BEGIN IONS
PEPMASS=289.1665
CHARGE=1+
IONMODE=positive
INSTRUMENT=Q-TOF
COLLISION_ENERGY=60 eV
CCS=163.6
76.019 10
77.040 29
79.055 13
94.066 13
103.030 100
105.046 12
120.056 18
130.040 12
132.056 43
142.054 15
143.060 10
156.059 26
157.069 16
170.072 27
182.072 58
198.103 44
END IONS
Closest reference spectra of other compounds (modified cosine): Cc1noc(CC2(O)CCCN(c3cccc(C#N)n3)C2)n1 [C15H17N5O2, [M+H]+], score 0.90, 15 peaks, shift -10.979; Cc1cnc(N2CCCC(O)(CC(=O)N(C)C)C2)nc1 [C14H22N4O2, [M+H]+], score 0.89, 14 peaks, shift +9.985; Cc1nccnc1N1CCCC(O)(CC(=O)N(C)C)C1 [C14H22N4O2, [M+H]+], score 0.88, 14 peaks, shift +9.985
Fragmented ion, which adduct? [M+H]+
Which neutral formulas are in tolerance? C15H20N4O2 (+2.1 ppm), C15H28OS2 (+3.7 ppm), C8H17FN10O (+7.4 ppm); 15 CHNOPSFCl formulas within 10 ppm
Which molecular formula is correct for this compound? C15H20N4O2
Which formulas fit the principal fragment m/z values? 198.103 C12H12N3+, 182.072 C11H8N3+, 170.072 C10H8N3+, 132.056 C7H6N3+, 103.030 C6H3N2+
Best-matching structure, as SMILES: CN(C)C(=O)CC1(O)CCCN(c2cccc(C#N)n2)C1
